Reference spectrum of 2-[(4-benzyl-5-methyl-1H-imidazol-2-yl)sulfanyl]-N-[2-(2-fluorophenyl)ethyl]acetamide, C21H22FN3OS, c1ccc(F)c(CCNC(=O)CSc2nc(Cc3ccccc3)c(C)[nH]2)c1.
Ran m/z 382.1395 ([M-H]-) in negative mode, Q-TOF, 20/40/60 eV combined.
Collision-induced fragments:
	125.018: 73 = C5H5N2S-
	171.093: 32 = C11H11N2-
	201.049: 153 = C11H9N2S-
	202.057: 713 = C11H10N2S-
	215.065: 57 = C12H11N2S-
	243.059: 153 = C13H11N2OS-
	260.086: 149 = C13H14N3OS-
	382.140: 1000 = C21H21FN3OS-
